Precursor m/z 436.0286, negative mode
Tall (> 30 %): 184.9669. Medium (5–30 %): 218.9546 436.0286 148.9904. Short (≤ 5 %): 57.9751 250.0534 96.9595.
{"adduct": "[M-H]-", "neutral_mass": "437.0368", "formula": "C19H17Cl2N3O3S", "groups": "amide, aniline nitrogen, thioether, benzene ring, aryl chloride", "smiles": "CCOc1ccc(NC(=O)C2CC(=O)N=C(Nc3ccc(Cl)c(Cl)c3)S2)cc1", "instrument": "Orbitrap ID-X", "collision_energy": "merged NCE 20/30/60"}
